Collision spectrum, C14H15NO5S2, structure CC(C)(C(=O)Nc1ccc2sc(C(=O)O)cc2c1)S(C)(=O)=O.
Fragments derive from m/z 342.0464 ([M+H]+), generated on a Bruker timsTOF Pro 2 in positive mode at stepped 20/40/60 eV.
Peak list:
  m/z 148.023, i 33, annotation C8H6NS+
  m/z 149.029, i 18, annotation C5H9O3S+
  m/z 150.038, i 16, annotation C8H8NS+
  m/z 176.017, i 95, annotation C9H6NOS+
  m/z 190.069, i 26, annotation C11H12NS+
  m/z 193.020, i 43, annotation C9H7NO2S+
  m/z 218.064, i 14, annotation C12H12NOS+
  m/z 234.059, i 100, annotation C12H12NO2S+
  m/z 245.051, i 35
  m/z 262.054, i 46, annotation C13H12NO3S+
  m/z 263.062, i 58, annotation C13H13NO3S+
  m/z 342.048, i 37, annotation C14H16NO5S2+
Collision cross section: 179.2
